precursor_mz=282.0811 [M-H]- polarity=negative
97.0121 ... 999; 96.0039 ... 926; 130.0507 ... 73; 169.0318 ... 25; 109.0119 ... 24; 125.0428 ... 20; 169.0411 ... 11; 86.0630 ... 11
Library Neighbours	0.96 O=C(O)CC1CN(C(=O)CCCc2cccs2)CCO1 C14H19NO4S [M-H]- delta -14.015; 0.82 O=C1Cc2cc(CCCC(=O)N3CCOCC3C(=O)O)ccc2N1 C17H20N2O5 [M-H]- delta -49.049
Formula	C13H17NO4S
Fragments	130.0507 C5H8NO3-, 97.0121 C5H5S-, 96.0039 C5H4S-
Smiles	O=C(O)C1COCCN1C(=O)CCCc1cccs1
Instrument	Bruker timsTOF Pro 2
Collision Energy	60 eV
